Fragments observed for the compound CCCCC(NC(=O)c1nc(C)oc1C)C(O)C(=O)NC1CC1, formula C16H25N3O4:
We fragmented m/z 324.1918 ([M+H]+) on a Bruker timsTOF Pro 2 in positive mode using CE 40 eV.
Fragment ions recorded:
81.0709 : 3%;
82.0297 : 5%;
98.0972 : 4%;
123.0557 : 3%;
124.0401 : 100%;
142.0503 : 2%;
221.1292 : 6%
